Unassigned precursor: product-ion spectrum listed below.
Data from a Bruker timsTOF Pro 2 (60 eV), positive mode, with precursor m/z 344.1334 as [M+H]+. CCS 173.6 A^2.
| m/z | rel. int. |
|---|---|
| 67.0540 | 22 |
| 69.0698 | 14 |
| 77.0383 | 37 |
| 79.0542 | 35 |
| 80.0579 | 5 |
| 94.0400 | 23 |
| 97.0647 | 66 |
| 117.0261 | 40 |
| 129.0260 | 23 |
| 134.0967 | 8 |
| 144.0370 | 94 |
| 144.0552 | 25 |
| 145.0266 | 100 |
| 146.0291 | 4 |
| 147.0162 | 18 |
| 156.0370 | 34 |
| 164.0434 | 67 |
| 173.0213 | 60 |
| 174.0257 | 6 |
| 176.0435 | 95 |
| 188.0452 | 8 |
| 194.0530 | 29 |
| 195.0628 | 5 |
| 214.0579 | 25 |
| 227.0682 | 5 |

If [M+H]+ is correct, the neutral compound is 344.1334 - 1.0073 = 343.1261 Da.
Of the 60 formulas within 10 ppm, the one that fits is C14H16F3N5O2 (+1.5 ppm, RDBE 8).
Product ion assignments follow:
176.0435 C6H5F3N3+, loss of C8H12N2O2
164.0434 C5H5F3N3+, loss of C9H12N2O2
144.0370 C5H4F2N3+, loss of C9H13FN2O2
97.0647 C6H9O+, loss of C8H8F3N5O
77.0383 C6H5+, loss of C8H12F3N5O2
For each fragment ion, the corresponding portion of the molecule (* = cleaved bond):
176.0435 *C(*)Nc1nccc(C(F)(F)F)n1
164.0434 *Nc1nccc(C(F)(F)F)n1
97.0647 *C(*)C1CCOCC1
Spectrum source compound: Cc1noc(C(Nc2nccc(C(F)(F)F)n2)C2CCOCC2)n1, C14H16F3N5O2.
Stereochemistry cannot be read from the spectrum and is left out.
